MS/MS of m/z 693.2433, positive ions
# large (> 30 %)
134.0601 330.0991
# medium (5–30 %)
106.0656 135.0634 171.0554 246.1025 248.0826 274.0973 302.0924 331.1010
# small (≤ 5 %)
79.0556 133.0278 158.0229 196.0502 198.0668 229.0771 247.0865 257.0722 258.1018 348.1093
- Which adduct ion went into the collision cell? [2M+H]+
- Which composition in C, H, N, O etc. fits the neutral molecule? C18H14N6O2
- Fragmentation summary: 330.0991 C18H12N5O2+, 134.0601 C8H8NO+, 106.0656 C7H8N+
- Give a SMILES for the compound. NC(=O)c1cccc(Cn2nnc3c(cnn3-c3ccccc3)c2=O)c1
- Instrument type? Bruker timsTOF Pro 2
- CE: 60 eV
- Collision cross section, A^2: 253.2
